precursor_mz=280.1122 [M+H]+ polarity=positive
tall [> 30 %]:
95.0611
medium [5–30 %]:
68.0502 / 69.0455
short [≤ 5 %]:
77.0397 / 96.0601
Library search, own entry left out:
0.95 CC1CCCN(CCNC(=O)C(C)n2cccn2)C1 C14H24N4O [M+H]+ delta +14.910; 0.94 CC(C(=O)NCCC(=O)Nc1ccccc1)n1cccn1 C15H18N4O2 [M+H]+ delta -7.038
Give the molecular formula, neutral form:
C13H17N3O2S
Resolved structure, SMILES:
CCc1ccccc1S(=O)(=O)NC(C)c1cc[nH]n1
Which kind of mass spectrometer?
Bruker timsTOF Pro 2
CE:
60 eV
Collision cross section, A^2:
235.3
